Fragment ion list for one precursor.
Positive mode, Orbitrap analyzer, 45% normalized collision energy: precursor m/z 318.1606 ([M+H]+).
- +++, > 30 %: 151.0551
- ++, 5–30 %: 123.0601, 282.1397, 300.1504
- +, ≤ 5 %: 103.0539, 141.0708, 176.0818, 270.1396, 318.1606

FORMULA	C17H20FN3O2
SMILES	Fc1c(C)cc(C(=O)Nc2cc(C3CCOCC3)[nH]n2)cc1C
